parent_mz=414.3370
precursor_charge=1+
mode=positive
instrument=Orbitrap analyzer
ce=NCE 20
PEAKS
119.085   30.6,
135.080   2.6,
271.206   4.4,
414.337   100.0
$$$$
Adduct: [M+H]+
Mass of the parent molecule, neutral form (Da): 413.3294
What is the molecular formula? C27H43NO2
What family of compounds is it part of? Lipids and lipid-like molecules > Steroids and steroid derivatives > Steroidal alkaloids
Predicted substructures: alcohol; secondary amine; piperidine; steroid-type tetracycle
Structure, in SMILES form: CC1CCC2(NC1)OC1CC3C4CC=C5CC(O)CCC5(C)C4CCC3(C)C1C2C
What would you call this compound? solasodine
Which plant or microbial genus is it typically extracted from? Solanum
